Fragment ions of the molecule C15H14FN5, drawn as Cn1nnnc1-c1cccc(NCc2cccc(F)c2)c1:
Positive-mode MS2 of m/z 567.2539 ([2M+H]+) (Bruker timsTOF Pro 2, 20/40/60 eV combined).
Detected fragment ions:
+++, over 30%:
241.114	284.131
++, 5 to 30%:
227.098
+, up to 5%:
109.045
Collision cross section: 224.2
